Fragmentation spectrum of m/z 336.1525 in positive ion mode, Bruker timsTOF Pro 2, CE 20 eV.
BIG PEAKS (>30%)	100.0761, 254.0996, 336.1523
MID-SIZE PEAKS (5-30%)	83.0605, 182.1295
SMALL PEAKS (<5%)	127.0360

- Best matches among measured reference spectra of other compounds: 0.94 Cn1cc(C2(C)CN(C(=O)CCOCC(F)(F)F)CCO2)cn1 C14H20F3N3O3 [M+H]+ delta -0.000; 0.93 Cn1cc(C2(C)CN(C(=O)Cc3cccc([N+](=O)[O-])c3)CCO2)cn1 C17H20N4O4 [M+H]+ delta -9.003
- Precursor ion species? [M+H]+
- What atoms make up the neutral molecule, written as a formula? C17H19F2N3O2
- Record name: 2-(2,5-difluorophenyl)-1-[2-methyl-2-(1-methyl-1H-pyrazol-4-yl)morpholin-4-yl]ethan-1-one
- Report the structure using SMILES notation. Cn1cc(C2(C)CN(C(=O)Cc3cc(F)ccc3F)CCO2)cn1
